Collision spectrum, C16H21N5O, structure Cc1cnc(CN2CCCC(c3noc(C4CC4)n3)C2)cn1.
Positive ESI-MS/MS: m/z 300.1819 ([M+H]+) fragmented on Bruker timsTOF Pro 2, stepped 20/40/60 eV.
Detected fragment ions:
ABUNDANT: m/z 300.182 [C16H22N5O+]
LESS ABUNDANT: m/z 80.049 [C5H6N+]; 107.061 [C6H7N2+]; 109.076 [C6H9N2+]; 215.130; 232.156 [C12H18N5+]
LOW ABUNDANCE: m/z 82.065 [C5H8N+]; 96.056; 121.076 [C7H9N2+]; 122.073 [C6H8N3+]; 124.087 [C6H10N3+]; 190.134 [C11H16N3+]; 206.129 [C11H16N3O+]; 233.152
